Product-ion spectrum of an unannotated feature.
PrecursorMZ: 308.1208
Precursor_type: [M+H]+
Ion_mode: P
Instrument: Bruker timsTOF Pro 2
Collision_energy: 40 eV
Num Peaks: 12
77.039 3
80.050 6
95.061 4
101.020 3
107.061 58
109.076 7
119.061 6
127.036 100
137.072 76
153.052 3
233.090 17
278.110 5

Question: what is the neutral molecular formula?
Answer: C15H15F2N3O2
Question: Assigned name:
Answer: N-[(3,5-difluorophenyl)methyl]-2-{2H,4H,6H,7H-pyrano[4,3-c]pyrazol-2-yl}acetamide
Question: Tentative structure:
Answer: O=C(Cn1cc2c(n1)CCOC2)NCc1cc(F)cc(F)c1
